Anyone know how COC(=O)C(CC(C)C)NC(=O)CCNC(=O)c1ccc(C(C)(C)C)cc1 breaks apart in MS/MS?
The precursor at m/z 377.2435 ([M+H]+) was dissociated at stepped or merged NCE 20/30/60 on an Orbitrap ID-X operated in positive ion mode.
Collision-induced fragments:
- over 30%: 161.0959 [C11H13O+], 232.1331 [C14H18NO2+]
- 5 to 30%: 146.0724 [C10H10O+]
- up to 5%: 86.0962 [C5H12N+], 91.0539, 105.0695, 146.1176 [C7H16NO2+], 345.2172 [C20H29N2O3+], 377.2435 [C21H33N2O4+]
